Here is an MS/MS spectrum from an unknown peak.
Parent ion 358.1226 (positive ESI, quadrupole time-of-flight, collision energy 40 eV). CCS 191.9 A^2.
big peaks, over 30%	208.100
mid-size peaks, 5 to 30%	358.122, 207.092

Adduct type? [M+H]+
MolecularFormula: C18H19N3O3S
SMILES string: Cc1ccn2cc(-c3ccc(S(=O)(=O)N4CCOCC4)cc3)nc2c1
